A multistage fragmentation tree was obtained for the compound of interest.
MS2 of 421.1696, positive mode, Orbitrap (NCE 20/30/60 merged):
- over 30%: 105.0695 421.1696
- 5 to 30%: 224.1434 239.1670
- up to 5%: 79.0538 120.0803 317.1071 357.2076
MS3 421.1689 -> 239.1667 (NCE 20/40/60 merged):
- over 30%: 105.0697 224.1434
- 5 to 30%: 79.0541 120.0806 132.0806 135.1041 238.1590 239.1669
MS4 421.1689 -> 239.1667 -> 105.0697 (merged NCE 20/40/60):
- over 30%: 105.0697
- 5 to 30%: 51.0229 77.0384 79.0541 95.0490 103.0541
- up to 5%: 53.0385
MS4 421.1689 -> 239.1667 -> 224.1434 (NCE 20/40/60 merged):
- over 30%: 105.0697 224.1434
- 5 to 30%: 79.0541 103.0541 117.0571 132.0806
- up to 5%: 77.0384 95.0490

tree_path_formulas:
C23H25N4O2S+ -(C6H4N3O2S)-> C17H21N+ -(C9H12N)-> C8H9+
C23H25N4O2S+ -(C6H4N3O2S)-> C17H21N+ -(CH3)-> C16H18N+
What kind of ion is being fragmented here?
[M+H]+
Anyone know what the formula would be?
C23H24N4O2S
Molecular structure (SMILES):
Cc1ccccc1CN(c1ccc(C(C)C)cc1)S(=O)(=O)c1cccn2cnnc12
